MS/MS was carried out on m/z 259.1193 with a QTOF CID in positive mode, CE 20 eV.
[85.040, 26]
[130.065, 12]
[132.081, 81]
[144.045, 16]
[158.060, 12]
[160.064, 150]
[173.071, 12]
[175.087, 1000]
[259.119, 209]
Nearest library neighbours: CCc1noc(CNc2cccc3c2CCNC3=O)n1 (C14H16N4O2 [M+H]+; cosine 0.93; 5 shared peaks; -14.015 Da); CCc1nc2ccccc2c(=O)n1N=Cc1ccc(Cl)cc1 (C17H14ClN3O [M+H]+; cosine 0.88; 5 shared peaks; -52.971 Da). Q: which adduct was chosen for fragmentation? [M+H]+. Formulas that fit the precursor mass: C13H14N4O2 (+1.3 ppm), C8H17F3N4S (-2.2 ppm), C13H22OS2 (+3.2 ppm), C7H19ClN4O4 (+9.8 ppm); 17 CHNOPSFCl formulas within 10 ppm. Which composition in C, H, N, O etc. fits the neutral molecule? C13H14N4O2. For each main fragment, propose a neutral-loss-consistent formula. 175.087 C10H11N2O+, 160.064 C9H8N2O+, 132.081 C9H10N+. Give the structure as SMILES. Cc1noc(CNc2cccc3c2CCNC3=O)n1.
